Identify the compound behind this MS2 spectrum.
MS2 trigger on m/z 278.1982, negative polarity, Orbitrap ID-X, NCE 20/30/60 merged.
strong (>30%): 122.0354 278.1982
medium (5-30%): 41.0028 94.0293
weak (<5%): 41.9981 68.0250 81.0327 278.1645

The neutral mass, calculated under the [M-H]- assumption, is 278.1982 + 1.0073 = 279.2055 Da.
Formula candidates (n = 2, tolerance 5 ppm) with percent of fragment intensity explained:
C14H25N5O -1.6 ppm, 100%
C13H29NO5 +3.2 ppm, 0%
Annotation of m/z 122.0354 as C5H4N3O- requires C14H25N5O; C13H29NO5 cannot supply it.
Formula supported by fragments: C14H25N5O, -1.6 ppm, RDBE 5.
Candidate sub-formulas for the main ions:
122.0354 C5H4N3O-, loss of C9H20N2
94.0293 C5H4NO-, loss of C9H20N4
68.0250 C2H2N3-, loss of C12H22N2O
41.9981 CNO-, loss of C13H24N4; cyanate
41.0028 C2HO-, loss of C12H23N5
Give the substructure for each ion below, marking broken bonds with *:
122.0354 *C(=O)CCc1cn[nH]n1
68.0250 *c1cn[nH]n1
Structure: C1C(CC(C)C)N(C(=O)CCc2cn[nH]n2)CCN1C (C14H25N5O).
